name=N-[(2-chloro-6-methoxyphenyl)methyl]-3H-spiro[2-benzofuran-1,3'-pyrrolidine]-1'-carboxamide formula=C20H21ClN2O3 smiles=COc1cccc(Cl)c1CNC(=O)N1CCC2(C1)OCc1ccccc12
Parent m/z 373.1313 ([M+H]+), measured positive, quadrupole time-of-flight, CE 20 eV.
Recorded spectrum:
strong (>30%): 155.0263 [C8H8ClO+] 176.1075 [C11H14NO+] 373.1321 [C20H22ClN2O3+]
medium (5-30%): 158.0969 [C11H12N+] 174.0914 [C11H12NO+] 202.0867 [C12H12NO2+] 217.0978 [C12H13N2O2+]
weak (<5%): 159.0807 [C11H11O+] 174.0555 [C10H8NO2+] 231.1127 [C13H15N2O2+] 330.1250
Ion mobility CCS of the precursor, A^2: 188.9
